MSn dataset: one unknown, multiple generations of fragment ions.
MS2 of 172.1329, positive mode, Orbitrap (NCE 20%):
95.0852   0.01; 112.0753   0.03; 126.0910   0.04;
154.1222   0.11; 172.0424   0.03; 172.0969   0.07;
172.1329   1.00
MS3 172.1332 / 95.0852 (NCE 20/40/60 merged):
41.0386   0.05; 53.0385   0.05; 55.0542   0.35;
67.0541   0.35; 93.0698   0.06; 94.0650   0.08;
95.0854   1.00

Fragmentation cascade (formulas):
C9H18NO2+, minus C2H7NO2 gives C7H11+
Q: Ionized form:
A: [M+H]+
Q: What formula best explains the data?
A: C9H17NO2
Q: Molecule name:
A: 3-(3-methylpiperidin-4-yl)propanoic acid
Q: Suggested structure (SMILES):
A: CC1CNCCC1CCC(=O)O
